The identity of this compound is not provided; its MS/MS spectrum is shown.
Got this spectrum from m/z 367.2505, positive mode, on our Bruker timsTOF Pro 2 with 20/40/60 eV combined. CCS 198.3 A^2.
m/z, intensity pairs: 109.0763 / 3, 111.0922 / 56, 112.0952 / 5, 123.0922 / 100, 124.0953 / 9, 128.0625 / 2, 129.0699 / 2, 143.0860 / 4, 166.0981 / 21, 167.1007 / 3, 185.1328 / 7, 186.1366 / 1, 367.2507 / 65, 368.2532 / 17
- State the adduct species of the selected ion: [M+H]+
- What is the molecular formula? C22H30N4O
- Proposed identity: 1-(5,5-dimethyl-1,2,2a,3,4,5-hexahydroacenaphthylen-1-yl)-3-[(1,3,5-trimethyl-1H-pyrazol-4-yl)methyl]urea
- Any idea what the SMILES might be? Cc1nn(C)c(C)c1CNC(=O)NC1CC2CCC(C)(C)c3cccc1c32
